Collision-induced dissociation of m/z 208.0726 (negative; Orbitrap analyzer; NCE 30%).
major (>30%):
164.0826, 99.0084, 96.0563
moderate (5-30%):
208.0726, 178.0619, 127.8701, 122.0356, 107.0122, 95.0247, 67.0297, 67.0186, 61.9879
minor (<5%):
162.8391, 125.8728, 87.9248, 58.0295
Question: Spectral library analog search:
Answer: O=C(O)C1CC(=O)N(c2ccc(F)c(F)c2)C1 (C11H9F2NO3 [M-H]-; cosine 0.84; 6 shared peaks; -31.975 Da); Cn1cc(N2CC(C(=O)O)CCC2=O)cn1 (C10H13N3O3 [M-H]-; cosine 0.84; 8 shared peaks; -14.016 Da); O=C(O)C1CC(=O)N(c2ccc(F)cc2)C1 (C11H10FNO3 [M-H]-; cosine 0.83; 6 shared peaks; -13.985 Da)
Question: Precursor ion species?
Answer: [M-H]-
Question: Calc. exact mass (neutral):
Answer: 209.0800
Question: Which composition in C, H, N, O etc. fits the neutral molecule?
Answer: C9H11N3O3
Question: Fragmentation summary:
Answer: 178.0619 C8H8N3O2-; 164.0826 C8H10N3O-; 107.0122 C4HN3O-; 99.0084 C4H3O3-; 96.0563 C4H6N3-
Question: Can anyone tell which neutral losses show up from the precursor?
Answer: CH2O (formaldehyde) to 178.0619, CO2 (carbon dioxide) to 164.0826
Question: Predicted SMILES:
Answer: C1(C(=O)O)CC(=O)N(c2cnn(C)c2)C1
